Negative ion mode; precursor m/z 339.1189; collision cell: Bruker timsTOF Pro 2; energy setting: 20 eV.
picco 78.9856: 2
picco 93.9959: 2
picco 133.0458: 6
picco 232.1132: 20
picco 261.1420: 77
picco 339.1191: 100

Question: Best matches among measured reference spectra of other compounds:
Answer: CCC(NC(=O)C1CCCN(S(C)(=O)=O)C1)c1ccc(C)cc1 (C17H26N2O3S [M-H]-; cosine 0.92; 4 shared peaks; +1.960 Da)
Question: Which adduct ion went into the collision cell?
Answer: [M-H]-
Question: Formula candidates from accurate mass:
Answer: C16H21FN2O3S (+1.4 ppm), C13H22F2N2O4S (-1.9 ppm), C9H18F2N8O2S (+6.0 ppm), C8H20ClF3N6O3 (+7.1 ppm); 71 CHNOPSFCl formulas within 10 ppm
Question: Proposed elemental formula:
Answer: C16H21FN2O3S
Question: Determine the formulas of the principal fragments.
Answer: 261.1420 C15H18FN2O-; 232.1132 C14H15FNO-; 133.0458 C9H6F-
Question: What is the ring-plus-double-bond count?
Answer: 7
Question: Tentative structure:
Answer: O=C(NC1CCc2cc(F)ccc21)C1CCCN(S(C)(=O)=O)C1
